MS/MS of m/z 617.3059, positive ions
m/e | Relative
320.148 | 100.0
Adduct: [2M+Na]+
Formula: C15H23NO5
Fragments: 320.148 C15H23NNaO5+
Instrument: Bruker timsTOF Pro 2
Collision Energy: 20 eV
Ccs: 240.4
